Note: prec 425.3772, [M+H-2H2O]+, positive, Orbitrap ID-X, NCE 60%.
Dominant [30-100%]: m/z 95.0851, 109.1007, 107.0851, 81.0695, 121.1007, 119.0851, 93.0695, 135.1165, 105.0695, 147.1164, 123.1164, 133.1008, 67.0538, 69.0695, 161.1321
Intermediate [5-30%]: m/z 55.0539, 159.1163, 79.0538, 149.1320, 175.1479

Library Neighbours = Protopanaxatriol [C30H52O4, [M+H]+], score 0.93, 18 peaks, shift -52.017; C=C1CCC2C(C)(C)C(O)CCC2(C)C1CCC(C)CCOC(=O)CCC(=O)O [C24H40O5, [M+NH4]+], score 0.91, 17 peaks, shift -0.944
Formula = C30H52O3
Rdbe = 5
Name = Protopanaxadiol
Smiles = CC(C)=CCCC(C)(O)C1CCC2(C)C1C(O)CC1C3(C)CCC(O)C(C)(C)C3CCC12C
